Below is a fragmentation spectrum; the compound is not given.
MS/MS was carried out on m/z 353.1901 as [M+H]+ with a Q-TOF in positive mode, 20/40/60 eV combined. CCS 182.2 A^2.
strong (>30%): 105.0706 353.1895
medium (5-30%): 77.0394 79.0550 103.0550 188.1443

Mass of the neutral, [M+H]+ basis: 353.1901 - 1.0073 = 352.1828 Da
Elemental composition C18H28N2O3S (+2.2 ppm, RDBE 6), picked from 46 formulas within 10 ppm.
Going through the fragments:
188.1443 C13H18N+, loss of C5H11NO3S
105.0706 C8H9+, loss of C10H20N2O3S
103.0550 C8H7+, loss of C10H22N2O3S
79.0550 C6H7+, loss of C12H22N2O3S
77.0394 C6H5+, loss of C12H24N2O3S; phenyl
Pretty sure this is Cc1ccccc1CN1CCC(NS(=O)(=O)CC2CCCO2)CC1 - formula checks out as C18H28N2O3S.
